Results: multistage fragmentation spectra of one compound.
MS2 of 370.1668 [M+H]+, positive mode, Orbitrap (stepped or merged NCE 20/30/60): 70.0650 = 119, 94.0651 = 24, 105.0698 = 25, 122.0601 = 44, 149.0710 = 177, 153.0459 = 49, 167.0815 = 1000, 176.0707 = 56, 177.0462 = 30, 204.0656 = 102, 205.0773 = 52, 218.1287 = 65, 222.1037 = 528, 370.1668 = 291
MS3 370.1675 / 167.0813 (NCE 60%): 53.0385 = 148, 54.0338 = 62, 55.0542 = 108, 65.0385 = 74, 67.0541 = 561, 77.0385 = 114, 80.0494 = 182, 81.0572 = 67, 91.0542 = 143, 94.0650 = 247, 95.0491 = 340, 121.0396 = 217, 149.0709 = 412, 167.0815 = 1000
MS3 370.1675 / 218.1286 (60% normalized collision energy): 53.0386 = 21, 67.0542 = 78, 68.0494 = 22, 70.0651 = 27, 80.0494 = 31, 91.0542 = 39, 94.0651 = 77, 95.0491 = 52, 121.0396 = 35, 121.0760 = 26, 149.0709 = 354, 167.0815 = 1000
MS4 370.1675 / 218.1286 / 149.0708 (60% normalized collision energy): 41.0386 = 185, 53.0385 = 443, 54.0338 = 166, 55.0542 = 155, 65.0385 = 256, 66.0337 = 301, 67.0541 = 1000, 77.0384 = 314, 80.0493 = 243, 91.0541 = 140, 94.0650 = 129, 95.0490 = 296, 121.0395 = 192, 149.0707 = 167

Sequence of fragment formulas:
C19H21FN5O2+, minus C7H5FN2O gives C12H16N3O+, minus C4H7N gives C8H9N2O+
From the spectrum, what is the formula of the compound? C19H20FN5O2. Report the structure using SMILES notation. O=C(c1n[nH]c2c1CCCC2)N1CCC(Nc2nc3c(F)cccc3o2)C1.
